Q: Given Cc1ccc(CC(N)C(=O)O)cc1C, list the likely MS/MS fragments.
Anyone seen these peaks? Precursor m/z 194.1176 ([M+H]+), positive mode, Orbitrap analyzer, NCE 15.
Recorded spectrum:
131.0856 5
135.0805 7
148.1121 100
159.0805 30
177.0912 35
194.1177 23
